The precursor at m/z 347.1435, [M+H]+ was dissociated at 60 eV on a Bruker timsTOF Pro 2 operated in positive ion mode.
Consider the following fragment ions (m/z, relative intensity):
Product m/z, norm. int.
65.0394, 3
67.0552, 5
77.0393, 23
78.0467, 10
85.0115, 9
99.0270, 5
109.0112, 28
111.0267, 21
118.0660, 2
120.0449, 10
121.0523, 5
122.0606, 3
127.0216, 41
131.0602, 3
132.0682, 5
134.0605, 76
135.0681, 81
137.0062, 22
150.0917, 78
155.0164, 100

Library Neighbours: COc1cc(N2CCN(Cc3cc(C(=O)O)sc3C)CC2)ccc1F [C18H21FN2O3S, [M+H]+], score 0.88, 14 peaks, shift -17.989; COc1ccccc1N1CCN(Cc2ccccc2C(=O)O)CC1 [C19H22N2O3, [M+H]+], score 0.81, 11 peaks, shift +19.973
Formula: C18H22N2O3S
Diagnostic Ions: 77.0393 = phenyl
Name: 4-{[4-(2-methoxyphenyl)piperazin-1-yl]methyl}-5-methylthiophene-2-carboxylic acid
Smiles: COc1ccccc1N1CCN(Cc2cc(C(=O)O)sc2C)CC1
